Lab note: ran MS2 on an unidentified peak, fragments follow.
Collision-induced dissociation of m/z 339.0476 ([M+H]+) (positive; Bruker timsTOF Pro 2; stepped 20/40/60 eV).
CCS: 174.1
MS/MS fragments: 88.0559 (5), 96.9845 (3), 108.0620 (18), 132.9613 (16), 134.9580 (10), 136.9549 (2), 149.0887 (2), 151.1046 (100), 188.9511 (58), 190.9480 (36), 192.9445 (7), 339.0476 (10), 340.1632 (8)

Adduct [M+H]+ -> M = 339.0476 - 1.0073 = 338.0403 Da
Accurate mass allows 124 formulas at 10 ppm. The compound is C13H14Cl2F2N2O2 (+0.8 ppm, 6 rings plus double bonds).
Explained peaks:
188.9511 C7H3Cl2O2+, loss of C6H12F2N2
151.1046 C6H13F2N2+, loss of C7H2Cl2O2
108.0620 C4H8F2N+, loss of C9H7Cl2NO2
88.0559 C4H7FN+, loss of C9H8Cl2FNO2
Fragment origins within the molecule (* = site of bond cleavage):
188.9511 *C(=O)c1c(O)cc(Cl)cc1Cl
151.1046 *N1CCN(CC(F)F)CC1
Identified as O=C(c1c(O)cc(Cl)cc1Cl)N1CCN(CC(F)F)CC1 (molecular formula C13H14Cl2F2N2O2).
